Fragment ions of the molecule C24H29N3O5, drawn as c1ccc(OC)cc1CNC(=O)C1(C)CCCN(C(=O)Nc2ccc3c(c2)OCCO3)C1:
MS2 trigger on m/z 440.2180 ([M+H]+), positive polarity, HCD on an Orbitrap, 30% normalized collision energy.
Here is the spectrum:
* 98.0962=19 C6H12N+
* 121.0646=100 C8H9O+
* 261.1600=8 C15H21N2O2+
* 263.1747=4 C15H23N2O2+
* 289.1551=13 C16H21N2O3+
